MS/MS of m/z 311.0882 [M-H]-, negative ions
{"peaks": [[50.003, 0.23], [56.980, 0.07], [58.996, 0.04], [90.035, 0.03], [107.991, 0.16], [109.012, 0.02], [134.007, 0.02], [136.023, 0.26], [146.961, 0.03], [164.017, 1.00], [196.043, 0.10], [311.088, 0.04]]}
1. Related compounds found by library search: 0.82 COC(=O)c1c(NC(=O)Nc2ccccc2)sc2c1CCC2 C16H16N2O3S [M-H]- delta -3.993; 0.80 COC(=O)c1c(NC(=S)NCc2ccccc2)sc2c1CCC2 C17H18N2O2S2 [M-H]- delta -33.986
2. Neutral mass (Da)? 312.0966
3. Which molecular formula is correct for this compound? C14H20N2O2S2
4. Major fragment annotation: 164.017 C8H6NOS-, 136.023 C7H6NS-, 107.991 C5H2NS-
5. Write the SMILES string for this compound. S=C(NCCCC)Nc1sc2c(c1C(=O)OC)CCC2
6. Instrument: Orbitrap ID-X, MSn scans merged into one pseudo-MS2
7. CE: merged NCE 15/20/30/40/60
